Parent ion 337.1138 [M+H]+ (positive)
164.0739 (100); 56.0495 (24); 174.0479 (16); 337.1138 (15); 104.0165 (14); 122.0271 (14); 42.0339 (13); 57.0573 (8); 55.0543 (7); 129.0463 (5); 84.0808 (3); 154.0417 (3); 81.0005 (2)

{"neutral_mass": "336.1068", "formula": "C12H18F2N4O3S", "fragments": "174.0479 C6H6F2N3O+; 164.0739 C6H14NO2S+; 122.0271 C3H8NO2S+; 104.0165 C3H6NOS+; 56.0495 C3H6N+", "groups": "sulfone, urea, pyrazole", "smiles": "n1(CC(F)F)cc(NC(=O)N2CCC(C)S(=O)(=O)CC2)cn1", "instrument": "Orbitrap ID-X, MSn scans merged into one pseudo-MS2", "collision_energy": "merged NCE 15/20/40/60"}
